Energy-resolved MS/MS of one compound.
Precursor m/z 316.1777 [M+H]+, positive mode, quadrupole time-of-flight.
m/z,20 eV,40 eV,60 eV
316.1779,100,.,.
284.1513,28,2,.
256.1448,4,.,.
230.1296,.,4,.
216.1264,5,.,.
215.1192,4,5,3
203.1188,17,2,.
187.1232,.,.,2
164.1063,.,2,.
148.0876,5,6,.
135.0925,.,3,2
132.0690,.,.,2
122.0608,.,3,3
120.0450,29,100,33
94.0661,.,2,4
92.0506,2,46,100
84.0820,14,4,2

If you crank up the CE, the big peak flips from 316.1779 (C16H22N5O2+) to 92.0506 (C6H6N+).
Question: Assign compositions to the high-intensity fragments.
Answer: 284.1513 C15H18N5O+, 203.1188 C12H15N2O+, 120.0450 C7H6NO+, 92.0506 C6H6N+, 84.0820 C5H10N+
Question: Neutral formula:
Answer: C16H21N5O2
Question: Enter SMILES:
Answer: COCc1n[nH]c(C2CCCCN2C(=O)c2ccc(C)nc2)n1
